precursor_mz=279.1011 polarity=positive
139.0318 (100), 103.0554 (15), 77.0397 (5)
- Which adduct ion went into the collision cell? [M+H]+
- Formula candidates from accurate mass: C13H15ClN4O (+1.4 ppm), C13H14F4O2 (+3.0 ppm), C11H11FN6O2 (+3.9 ppm), C8H15FN6O2S (-8.3 ppm); 34 CHNOPSFCl formulas within 10 ppm
- So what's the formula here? C13H15ClN4O
- Can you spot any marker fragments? 77.0397 = phenyl
- Structural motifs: amide; benzene ring; aryl chloride
- Structure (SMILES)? Cc1cc(Cl)ccc1Cn1cc(C(=O)N(C)C)nn1
- MS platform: Bruker timsTOF Pro 2
- Collision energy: 40 eV
- Collision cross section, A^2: 164.4
